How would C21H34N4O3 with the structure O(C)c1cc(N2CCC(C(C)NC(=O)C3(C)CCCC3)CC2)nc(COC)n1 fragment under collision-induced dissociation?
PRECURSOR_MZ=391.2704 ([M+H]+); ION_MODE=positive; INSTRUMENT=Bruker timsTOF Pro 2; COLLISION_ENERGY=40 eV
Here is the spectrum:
81.0707 3 C6H9+
83.0862 75 C6H11+
110.0971 8 C7H12N+
152.0826 6 C7H10N3O+
168.0769 3 C7H10N3O2+
182.0929 17 C8H12N3O2+
196.1088 8 C9H14N3O2+
232.1451 15 C13H18N3O+
234.1607 4 C13H20N3O+
250.1559 3 C13H20N3O2+
251.1877 2 C13H23N4O+
264.1716 39 C14H22N3O2+
277.1658 4 C14H21N4O2+
281.1979 32 C14H25N4O2+
359.2455 4 C20H31N4O2+
391.2714 100 C21H35N4O3+
Collision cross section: 200.2
